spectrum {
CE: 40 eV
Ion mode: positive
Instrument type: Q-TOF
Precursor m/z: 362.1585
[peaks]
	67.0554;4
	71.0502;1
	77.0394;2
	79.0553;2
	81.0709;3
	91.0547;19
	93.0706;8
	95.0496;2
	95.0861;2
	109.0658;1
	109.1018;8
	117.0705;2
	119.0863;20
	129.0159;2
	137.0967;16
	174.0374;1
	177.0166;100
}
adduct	[M+H]+
formula	C17H22F3NO4
smiles	COC(=O)C(CNC(=O)c1c(C(F)(F)F)coc1C)CC1CCCC1
